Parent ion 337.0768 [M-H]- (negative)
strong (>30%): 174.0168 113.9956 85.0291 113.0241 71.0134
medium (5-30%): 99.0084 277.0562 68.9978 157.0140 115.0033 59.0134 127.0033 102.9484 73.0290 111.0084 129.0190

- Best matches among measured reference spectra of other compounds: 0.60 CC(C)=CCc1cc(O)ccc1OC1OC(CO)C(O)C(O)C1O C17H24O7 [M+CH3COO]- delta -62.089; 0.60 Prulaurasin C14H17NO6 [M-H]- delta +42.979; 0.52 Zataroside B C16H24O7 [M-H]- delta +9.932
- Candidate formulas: C10H19F4N2O2PS (-0.1 ppm), C9H15F5N4O2S (+1.4 ppm), C11H20Cl2N6S (-1.9 ppm), C12H18O11 (-2.5 ppm); 49 CHNOPSFCl formulas within 5 ppm
- Predicted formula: C12H18O11
- Classification: Fatty acyl glycosides
- Biosynthesis-based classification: Carbohydrates / Saccharides
- Name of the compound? ascorbyl glucoside
- Can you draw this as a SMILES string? O=C1OC(C(O)CO)C(O)=C1OC1OC(CO)C(O)C(O)C1O
- In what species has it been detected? Lycium barbarum
- MS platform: Orbitrap ID-X
- Which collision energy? 45% (normalized)
